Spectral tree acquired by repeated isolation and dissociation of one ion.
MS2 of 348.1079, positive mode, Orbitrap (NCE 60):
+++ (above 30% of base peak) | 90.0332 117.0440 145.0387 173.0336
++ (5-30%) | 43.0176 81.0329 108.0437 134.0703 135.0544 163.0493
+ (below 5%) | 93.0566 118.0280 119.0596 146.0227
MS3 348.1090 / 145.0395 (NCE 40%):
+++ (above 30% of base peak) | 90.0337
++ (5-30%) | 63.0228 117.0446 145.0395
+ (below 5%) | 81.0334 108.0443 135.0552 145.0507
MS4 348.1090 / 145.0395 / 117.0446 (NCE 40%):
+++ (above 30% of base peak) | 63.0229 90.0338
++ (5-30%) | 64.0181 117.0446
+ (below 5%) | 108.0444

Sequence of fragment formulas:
C18H14N5O3+, minus C10H9N3O2 gives C8H5N2O+, minus CO gives C7H5N2+
What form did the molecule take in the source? [M+H]+
Which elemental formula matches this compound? C18H13N5O3
SMILES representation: Cc1nc(-c2cccc(NC(=O)c3ccc(-c4ncon4)cc3)c2)no1
